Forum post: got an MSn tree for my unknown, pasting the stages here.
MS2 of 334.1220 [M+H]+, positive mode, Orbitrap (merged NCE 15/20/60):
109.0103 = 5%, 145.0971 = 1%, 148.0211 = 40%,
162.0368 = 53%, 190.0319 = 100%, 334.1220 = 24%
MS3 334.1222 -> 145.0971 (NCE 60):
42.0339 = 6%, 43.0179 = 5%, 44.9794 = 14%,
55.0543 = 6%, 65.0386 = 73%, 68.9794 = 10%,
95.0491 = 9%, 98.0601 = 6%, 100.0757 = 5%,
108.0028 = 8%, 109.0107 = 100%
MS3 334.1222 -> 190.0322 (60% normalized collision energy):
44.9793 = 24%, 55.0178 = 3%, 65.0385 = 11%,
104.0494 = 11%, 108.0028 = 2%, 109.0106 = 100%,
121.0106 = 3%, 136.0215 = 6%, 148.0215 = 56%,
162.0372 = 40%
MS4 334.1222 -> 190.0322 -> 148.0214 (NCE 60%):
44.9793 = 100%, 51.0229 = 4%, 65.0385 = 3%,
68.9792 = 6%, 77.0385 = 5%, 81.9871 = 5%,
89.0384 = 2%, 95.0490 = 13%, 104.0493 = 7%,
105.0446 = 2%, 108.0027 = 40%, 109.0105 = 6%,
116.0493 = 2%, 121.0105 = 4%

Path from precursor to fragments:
C16H20N3O3S+ -(C10H7NOS)-> C6H13N2O2+
C16H20N3O3S+ -(C6H12N2O2)-> C10H8NOS+ -(C2H2O)-> C8H6NS+
Molecular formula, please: C16H19N3O3S
Proper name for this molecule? 1-[3-(1,3-benzothiazol-2-yl)propanoyl]-4-hydroxypiperidine-4-carboxamide
Annotated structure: C(=O)(CCc1nc2ccccc2s1)N1CCC(O)(C(N)=O)CC1
